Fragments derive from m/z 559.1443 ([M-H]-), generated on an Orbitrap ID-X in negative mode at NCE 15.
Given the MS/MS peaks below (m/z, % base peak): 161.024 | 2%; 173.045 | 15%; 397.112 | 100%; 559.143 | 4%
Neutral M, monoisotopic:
560.1530
Formula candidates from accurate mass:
C19H29ClF3N6O6P (-2.0 ppm), C27H28O13 (-2.5 ppm), C16H33Cl2F3N8O2S2 (+3.3 ppm), C22H34ClFO11S (+3.8 ppm); 364 CHNOPSFCl formulas within 5 ppm
Based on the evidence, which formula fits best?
C27H28O13
Which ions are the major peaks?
397.112 C18H21O10-, 173.045 C7H9O5-
Assigned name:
5-O-caffeoyl-4-O-sinapoylquinic acid
Propose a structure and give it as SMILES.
COc1cc(C=CC(=O)OC2C(O)CC(O)(C(=O)O)CC2OC(=O)C=Cc2ccc(O)c(O)c2)cc(OC)c1O
